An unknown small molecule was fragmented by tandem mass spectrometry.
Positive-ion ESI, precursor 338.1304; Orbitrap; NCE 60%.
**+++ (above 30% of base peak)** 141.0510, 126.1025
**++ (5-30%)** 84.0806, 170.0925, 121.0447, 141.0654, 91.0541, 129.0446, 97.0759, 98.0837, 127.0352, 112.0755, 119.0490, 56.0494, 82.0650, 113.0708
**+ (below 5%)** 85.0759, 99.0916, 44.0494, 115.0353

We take [M+H]+, so the intact neutral weighs 338.1304 - 1.0073 = 337.1231 Da.
Got 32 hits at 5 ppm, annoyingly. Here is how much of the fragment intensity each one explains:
C10H18F2N7O2P +1.1 ppm, 97%
C16H17F2N3O3 -2.0 ppm, 100%
C9H14F3N9O2 +2.6 ppm, 97%
C11H23N5O3S2 -3.3 ppm, 85%
C9H17F2N9OS -4.0 ppm, 91%
C16H17F2N3O3 explains the most fragment signal, so it is taken as the formula (-2.0 ppm, 9 rings plus double bonds).
Candidate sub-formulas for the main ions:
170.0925 C7H12N3O2+, loss of C9H6F2O
141.0654 C6H9N2O2+, loss of C10H9F2NO
141.0510 C8H7F2+, loss of C8H11N3O3
126.1025 C6H12N3+, loss of C10H6F2O3
121.0447 C8H6F+, loss of C8H12FN3O3
91.0541 C7H7+, loss of C9H11F2N3O3; benzyl/tropylium
84.0806 C5H10N+, loss of C11H8F2N2O3; tetrahydropyridinium (piperidine type)
Portions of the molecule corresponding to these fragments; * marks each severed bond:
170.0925 *N1CCCC(c2n[nH]c(=O)o2)C1
141.0510 *CCc1cccc(F)c1F
84.0806 *C1CCCN(*)C1
Formula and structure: C16H17F2N3O3; O=C(CCc1cccc(F)c1F)N1CCCC(c2n[nH]c(=O)o2)C1
